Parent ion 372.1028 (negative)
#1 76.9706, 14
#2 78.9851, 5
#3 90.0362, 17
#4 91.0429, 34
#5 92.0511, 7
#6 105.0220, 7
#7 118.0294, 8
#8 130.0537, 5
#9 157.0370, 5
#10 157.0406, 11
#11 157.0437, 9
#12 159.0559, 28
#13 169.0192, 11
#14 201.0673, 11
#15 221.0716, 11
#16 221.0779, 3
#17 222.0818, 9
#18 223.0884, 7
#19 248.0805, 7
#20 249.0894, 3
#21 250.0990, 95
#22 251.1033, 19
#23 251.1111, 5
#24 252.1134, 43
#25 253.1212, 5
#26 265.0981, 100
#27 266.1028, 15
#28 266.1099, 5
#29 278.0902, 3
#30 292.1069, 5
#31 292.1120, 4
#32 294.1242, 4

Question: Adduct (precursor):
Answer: [M-H]-
Question: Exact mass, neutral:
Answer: 373.1096
Question: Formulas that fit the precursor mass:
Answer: C18H19N3O4S (+1.2 ppm), C11H22ClFN5O4P (+5.0 ppm), C10H20FN5O7S (+8.9 ppm), C21H21ClFNS (+9.0 ppm), C12H17FN7O4P (+9.9 ppm); 112 CHNOPSFCl formulas within 10 ppm
Question: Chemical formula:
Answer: C18H19N3O4S
Question: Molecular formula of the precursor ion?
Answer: C18H18N3O4S-
Question: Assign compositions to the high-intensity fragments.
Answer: 265.0981 C16H13N2O2-; 252.1134 C15H14N3O-; 250.0990 C15H12N3O-; 159.0559 C9H7N2O-; 91.0429 C6H5N-
Question: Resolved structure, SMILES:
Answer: CC(=O)N1CCc2cc(NC(=O)c3cccc(NS(C)(=O)=O)c3)ccc21
Question: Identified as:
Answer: N-(1-acetyl-2,3-dihydro-1H-indol-5-yl)-3-methanesulfonamidobenzamide
Question: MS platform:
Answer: Bruker timsTOF Pro 2
Question: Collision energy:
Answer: 60 eV
Question: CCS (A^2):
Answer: 199.2
